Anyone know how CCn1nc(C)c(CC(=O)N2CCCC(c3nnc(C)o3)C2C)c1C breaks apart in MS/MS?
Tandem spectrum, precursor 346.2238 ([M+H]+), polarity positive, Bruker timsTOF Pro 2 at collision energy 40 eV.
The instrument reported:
{"m_z": [109.0767, 137.1081, 139.0875, 165.1035, 182.1298], "i": [219, 1000, 221, 43, 43]}
Ion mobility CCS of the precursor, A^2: 180.0
